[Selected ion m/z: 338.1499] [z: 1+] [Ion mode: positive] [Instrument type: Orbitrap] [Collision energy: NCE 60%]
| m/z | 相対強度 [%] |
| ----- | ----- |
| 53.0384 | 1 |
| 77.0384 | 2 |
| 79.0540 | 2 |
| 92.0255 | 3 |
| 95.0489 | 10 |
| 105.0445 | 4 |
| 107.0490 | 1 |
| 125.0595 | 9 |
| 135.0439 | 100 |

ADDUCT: [M+H]+
FORMULA: C19H19N3O3
SMILES: Cc1ccc(Cc2nnc(NC(=O)c3ccc(OC)cc3)o2)c(C)c1
